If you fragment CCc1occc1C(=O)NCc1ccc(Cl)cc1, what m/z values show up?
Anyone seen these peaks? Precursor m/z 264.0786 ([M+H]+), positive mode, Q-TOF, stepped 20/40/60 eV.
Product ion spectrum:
# Product m/z|I|annotation
89.0389|164|C7H5+
99.0001|73|
123.0446|122|C7H7O2+
125.0158|999|C7H6Cl+
264.0792|62|C14H15ClNO2+
Ion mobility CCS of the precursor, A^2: 161.1
